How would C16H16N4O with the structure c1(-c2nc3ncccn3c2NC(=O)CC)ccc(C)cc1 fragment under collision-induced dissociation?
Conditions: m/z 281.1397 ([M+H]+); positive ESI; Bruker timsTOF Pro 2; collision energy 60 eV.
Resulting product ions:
| Ion m/z | RA |
| ----- | ----- |
| 198.1025 | 0.19 |
| 182.0728 | 0.12 |
| 145.0770 | 0.16 |
| 130.0656 | 0.23 |
| 120.0811 | 0.11 |
| 118.0656 | 0.21 |
| 106.0403 | 0.25 |
| 103.0543 | 0.17 |
| 91.0545 | 0.12 |
| 80.0370 | 0.60 |
| 79.0293 | 1.00 |
| 77.0391 | 0.11 |
